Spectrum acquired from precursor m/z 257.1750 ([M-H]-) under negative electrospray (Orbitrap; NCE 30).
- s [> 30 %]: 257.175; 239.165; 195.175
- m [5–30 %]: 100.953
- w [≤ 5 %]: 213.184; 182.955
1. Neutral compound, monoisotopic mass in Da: 258.1831
2. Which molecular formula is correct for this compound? C14H26O4
3. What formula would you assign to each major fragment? 239.165 C14H23O3-, 195.175 C13H23O-
4. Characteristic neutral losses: H2O (water) to 239.165
5. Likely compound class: Fatty acids and conjugates
6. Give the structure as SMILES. O=C(O)CCCCCCCCCCCCC(=O)O
7. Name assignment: Tetradecanedioic acid
8. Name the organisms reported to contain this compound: Pinus radiata, Arabidopsis thaliana
